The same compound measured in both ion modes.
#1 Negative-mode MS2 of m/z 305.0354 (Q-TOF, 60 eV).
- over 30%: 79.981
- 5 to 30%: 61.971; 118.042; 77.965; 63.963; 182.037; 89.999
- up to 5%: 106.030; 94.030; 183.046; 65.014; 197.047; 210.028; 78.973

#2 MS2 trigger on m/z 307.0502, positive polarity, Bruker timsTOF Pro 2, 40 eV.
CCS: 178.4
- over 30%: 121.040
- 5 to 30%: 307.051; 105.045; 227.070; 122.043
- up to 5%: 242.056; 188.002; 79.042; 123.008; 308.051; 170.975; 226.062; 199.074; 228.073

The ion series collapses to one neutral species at 306.0427 from 305.0354 as [M-H]-; 306.0429 from 307.0502 as [M+H]+.
1. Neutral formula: C12H10N4O4S
2. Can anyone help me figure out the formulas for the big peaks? from the [M-H]- precursor, 118.042 C6H4N3-; 79.981 H2NO2S-; 77.965 NO2S-; 63.963 O2S-; 61.971 NOS-
3. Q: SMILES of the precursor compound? Cc1oc(-c2nc(-c3ccncc3)no2)cc1S(N)(=O)=O
4. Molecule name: 2-methyl-5-[3-(pyridin-4-yl)-1,2,4-oxadiazol-5-yl]furan-3-sulfonamide
